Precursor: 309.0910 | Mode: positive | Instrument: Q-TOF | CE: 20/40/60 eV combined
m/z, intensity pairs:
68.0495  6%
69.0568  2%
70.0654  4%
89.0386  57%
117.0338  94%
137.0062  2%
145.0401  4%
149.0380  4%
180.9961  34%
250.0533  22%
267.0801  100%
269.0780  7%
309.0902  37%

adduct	[M+H]+
formula	C14H16N2O4S
groups	amide; sulfonamide; benzene ring; pyrrolidine; furan
smiles	O=S(=O)(c1cccc2ccoc12)N1CCC(NC(C)=O)C1
